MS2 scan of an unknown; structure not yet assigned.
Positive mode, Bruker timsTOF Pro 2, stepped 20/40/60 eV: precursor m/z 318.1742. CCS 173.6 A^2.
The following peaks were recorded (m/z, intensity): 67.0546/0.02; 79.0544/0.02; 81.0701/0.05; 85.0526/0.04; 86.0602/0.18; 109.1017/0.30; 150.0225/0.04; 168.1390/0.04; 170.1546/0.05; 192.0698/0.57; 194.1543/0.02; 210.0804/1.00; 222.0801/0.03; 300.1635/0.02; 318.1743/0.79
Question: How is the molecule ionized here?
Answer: [M+H]+
Question: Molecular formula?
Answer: C15H27NO4S
Question: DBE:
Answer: 3
Question: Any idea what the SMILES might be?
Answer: CC(C)S(=O)(=O)CC(=O)N1CCOC2(CCCCCC2)C1
Question: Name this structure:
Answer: 1-{1-oxa-4-azaspiro[5.6]dodecan-4-yl}-2-(propane-2-sulfonyl)ethan-1-one
